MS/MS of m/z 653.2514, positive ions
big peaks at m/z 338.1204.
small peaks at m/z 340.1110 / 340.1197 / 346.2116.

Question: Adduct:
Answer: [2M+Na]+
Question: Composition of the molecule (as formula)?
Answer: C15H22FNO3S
Question: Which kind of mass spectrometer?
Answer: Bruker timsTOF Pro 2
Question: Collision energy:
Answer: 20 eV
Question: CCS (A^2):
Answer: 236.1
